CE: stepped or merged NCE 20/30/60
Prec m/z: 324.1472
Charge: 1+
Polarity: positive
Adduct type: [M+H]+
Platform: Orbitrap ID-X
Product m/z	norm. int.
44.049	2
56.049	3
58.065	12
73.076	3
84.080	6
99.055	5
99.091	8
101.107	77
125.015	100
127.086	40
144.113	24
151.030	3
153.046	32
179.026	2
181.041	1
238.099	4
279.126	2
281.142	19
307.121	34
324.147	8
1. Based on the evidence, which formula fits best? C16H22ClN3O2
2. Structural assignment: CC(Cc1cccc(Cl)c1)C(=O)N1CCCN(C(N)=O)CC1
